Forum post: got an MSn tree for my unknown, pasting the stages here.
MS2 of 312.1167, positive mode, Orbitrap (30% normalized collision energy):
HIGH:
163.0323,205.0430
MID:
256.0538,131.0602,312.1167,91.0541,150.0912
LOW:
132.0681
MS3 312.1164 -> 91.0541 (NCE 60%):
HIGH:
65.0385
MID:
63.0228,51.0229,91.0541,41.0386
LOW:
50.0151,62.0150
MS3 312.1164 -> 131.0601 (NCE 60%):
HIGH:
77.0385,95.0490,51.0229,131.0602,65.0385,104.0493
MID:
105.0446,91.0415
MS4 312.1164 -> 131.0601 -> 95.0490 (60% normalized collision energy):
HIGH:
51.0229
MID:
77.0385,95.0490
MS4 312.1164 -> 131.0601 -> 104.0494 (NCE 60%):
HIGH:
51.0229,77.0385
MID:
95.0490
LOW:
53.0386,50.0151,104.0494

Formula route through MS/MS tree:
C17H18N3OS+ -(C10H11N3OS)-> C7H7+
C17H18N3OS+ -(C9H11NOS)-> C8H7N2+ -(CHN)-> C7H6N+
adduct: [M+H]+
formula: C17H17N3OS
smiles: O=C(CSCc1nc2ccccc2[nH]1)NCc1ccccc1
